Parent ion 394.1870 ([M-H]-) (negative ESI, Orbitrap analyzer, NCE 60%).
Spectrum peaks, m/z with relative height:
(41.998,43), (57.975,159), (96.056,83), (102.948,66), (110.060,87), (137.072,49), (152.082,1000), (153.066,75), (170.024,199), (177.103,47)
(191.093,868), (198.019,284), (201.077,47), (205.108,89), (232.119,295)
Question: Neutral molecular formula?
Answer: C21H25N5O3
Question: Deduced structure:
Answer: CCCc1cc(=O)nc(-n2nc(C)cc2NC(=O)CCc2ccc(OC)cc2)[nH]1
